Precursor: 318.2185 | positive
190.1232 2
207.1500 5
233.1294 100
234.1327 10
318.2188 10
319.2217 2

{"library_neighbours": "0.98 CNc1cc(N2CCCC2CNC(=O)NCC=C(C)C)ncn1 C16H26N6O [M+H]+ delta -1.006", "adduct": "[M+H]+", "neutral_mass": "317.2103", "formula": "C18H27N3O2", "precursor_ion": "C18H28N3O2+", "fragments": "233.1294 C13H17N2O2+, 207.1500 C12H19N2O+", "smiles": "C1CN(c2cccc(OC)c2)CC1CNC(=O)NC1CCCC1", "name": "1-cyclopentyl-3-{[1-(3-methoxyphenyl)pyrrolidin-3-yl]methyl}urea", "instrument": "Bruker timsTOF Pro 2", "collision_energy": "20 eV", "ccs": "180.0"}
